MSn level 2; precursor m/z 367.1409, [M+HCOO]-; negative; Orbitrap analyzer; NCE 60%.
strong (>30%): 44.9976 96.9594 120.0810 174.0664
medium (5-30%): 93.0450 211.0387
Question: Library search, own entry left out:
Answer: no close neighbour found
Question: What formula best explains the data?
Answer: C18H18N4O2
Question: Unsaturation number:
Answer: 12
Question: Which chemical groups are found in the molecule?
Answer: urea, benzene ring, pyridine, pyrimidine
Question: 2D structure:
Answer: c1(C)cccc(NC(=O)Nc2c(C)nc3ccccn3c2=O)c1C
